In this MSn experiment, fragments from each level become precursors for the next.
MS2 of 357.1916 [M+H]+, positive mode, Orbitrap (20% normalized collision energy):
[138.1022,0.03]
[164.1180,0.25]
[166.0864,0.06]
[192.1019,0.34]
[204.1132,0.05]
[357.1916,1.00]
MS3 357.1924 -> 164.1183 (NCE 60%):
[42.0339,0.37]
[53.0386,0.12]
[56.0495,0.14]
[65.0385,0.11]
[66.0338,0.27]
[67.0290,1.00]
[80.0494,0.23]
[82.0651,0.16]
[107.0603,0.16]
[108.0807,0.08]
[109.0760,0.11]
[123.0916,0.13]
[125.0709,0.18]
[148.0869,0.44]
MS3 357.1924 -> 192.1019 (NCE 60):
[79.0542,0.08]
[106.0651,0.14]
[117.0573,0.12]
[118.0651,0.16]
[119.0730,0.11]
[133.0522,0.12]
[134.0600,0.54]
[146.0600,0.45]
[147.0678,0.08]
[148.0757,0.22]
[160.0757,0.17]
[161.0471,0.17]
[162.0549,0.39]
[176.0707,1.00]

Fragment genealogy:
C19H25N4O3+ -(C10H11NO3)-> C9H14N3+
C19H25N4O3+ -(C8H11N3O)-> C11H14NO2+
1. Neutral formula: C19H24N4O3
2. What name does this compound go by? 1-(3,5-dimethoxyphenyl)-3-[(4,6-dimethylpyrimidin-2-yl)(methyl)amino]pyrrolidin-2-one
3. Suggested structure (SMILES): COc1cc(OC)cc(N2CCC(N(C)c3nc(C)cc(C)n3)C2=O)c1
